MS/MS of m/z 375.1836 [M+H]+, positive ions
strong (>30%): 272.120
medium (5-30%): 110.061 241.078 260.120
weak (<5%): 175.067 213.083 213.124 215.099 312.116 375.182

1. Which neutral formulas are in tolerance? C11H25ClF2N8O2 (+1.6 ppm), C19H23FN4O3 (+2.4 ppm), C19H31FO2S2 (+3.7 ppm), C16H25ClF2N6 (-9.1 ppm), C18H28ClF5 (-9.7 ppm); 78 CHNOPSFCl formulas within 10 ppm
2. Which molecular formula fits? C19H23FN4O3
3. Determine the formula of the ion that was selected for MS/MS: C19H24FN4O3+
4. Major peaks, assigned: 272.120 C15H15FN3O+; 260.120 C14H15FN3O+; 241.078 C14H10FN2O+; 213.124 C10H17N2O3+; 110.061 C6H8NO+
5. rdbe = 10
6. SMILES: COC(C)C(=O)NCC1CC(=O)N(C)C1c1cnn(-c2ccc(F)cc2)c1
7. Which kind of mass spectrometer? Bruker timsTOF Pro 2
8. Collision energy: 20 eV
9. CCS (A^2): 195.9
